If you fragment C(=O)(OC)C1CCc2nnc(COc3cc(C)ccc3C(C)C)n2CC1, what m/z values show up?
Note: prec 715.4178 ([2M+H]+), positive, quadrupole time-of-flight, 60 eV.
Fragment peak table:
dominant (over 30%)	358.2144 209.1164
intermediate (5 to 30%)	208.1084 150.1032 123.0798
minor (up to 5%)	151.1111 316.1662
CCS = 279.1
